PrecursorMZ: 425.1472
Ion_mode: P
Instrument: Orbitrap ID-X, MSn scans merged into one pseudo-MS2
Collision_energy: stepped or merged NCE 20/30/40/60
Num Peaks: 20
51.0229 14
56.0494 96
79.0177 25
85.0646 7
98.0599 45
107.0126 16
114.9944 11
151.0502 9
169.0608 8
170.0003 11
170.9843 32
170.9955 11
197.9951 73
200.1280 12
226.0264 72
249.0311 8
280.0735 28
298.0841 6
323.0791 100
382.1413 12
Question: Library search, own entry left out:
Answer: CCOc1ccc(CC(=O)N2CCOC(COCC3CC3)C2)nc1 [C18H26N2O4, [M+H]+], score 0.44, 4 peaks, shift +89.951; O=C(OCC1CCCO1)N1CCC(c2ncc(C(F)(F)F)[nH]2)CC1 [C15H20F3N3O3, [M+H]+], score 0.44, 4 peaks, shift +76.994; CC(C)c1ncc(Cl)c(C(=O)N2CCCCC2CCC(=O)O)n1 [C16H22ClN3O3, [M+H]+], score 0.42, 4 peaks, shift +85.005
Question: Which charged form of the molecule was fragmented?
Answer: [M+H]+
Question: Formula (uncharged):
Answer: C20H25ClN2O6
Question: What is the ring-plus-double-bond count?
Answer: 9
Question: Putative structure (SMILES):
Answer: CCOc1cc(C2NC(=O)N(C)C(C)=C2C(=O)OCC2CCCO2)cc(Cl)c1O
